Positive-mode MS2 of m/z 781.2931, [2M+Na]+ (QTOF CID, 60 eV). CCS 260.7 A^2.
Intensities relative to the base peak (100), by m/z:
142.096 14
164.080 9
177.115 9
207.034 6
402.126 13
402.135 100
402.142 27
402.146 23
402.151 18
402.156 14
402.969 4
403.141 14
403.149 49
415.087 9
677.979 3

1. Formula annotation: C21H21N3O4
2. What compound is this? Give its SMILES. Cn1c(CCC(=O)Nc2ccc3c(c2)OCCCO3)nc2ccccc2c1=O
